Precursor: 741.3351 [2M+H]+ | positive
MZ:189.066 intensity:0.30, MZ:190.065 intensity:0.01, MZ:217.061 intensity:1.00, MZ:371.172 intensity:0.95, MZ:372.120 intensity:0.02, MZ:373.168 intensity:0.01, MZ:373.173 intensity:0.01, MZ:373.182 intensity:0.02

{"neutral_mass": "370.1641", "formula": "C19H22N4O4", "fragments": "371.172 C19H23N4O4+; 217.061 C11H9N2O3+; 189.066 C10H9N2O2+", "smiles": "COc1ccc2c(=O)n(CC(=O)N3CCN(C(=O)C4CC4)CC3)cnc2c1", "name": "3-[2-(4-cyclopropanecarbonylpiperazin-1-yl)-2-oxoethyl]-7-methoxy-3,4-dihydroquinazolin-4-one", "instrument": "Bruker timsTOF Pro 2", "collision_energy": "20/40/60 eV combined", "ccs": "255.8"}
